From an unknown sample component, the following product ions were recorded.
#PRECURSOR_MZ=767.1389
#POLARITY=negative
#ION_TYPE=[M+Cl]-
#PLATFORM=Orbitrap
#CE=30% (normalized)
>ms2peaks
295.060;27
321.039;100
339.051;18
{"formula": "C37H32O16", "smiles": "COC(=O)C(Cc1ccc(O)c(O)c1)OC(=O)C=Cc1ccc(O)c2c1C(C(=O)OC(Cc1ccc(O)c(O)c1)C(=O)O)C(c1ccc(O)c(O)c1)O2", "name": "9'-Methyl lithospermate B"}
